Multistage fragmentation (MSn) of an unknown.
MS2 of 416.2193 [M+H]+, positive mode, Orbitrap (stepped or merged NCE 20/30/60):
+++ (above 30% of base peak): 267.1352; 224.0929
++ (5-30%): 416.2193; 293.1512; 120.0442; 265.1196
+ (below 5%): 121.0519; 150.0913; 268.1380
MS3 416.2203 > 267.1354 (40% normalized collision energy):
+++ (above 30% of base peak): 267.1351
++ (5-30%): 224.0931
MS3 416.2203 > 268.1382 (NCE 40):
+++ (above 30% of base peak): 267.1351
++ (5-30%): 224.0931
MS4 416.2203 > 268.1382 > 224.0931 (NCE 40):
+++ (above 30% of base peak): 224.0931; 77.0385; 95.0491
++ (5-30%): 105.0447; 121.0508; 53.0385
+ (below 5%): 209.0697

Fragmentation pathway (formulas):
C23H26N7O+ -(C9H11NO)-> C14H15N6+
What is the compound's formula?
C23H25N7O
Which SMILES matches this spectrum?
COc1ccccc1N1CCN(c2nc(Nc3ccccc3)c3cnn(C)c3n2)CC1
